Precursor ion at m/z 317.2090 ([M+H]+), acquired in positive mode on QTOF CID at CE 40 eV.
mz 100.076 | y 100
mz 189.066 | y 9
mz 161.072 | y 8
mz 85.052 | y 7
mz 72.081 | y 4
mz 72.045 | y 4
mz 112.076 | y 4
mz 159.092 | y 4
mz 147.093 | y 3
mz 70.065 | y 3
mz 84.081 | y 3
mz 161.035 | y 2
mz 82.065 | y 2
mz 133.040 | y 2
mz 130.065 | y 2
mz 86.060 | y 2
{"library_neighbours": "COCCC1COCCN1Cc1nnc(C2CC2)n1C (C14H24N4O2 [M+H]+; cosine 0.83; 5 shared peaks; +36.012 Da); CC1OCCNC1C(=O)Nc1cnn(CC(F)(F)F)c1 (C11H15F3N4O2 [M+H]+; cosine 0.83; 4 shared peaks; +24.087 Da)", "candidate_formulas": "C16H24N6O (+1.8 ppm), C15H28F4O2 (-2.6 ppm), C21H26F2 (+4.6 ppm), C10H26F2N6O3 (-5.4 ppm), C18H33ClS (+8.1 ppm); 16 CHNOPSFCl formulas within 10 ppm", "formula": "C16H24N6O", "diagnostic_ions": "100.076 = methylene-morpholinium", "smiles": "Cc1cccc(C)c1-n1nnnc1CNCC1CN(C)CCO1", "name": "{[1-(2,6-dimethylphenyl)-1H-1,2,3,4-tetrazol-5-yl]methyl}[(4-methylmorpholin-2-yl)methyl]amine"}
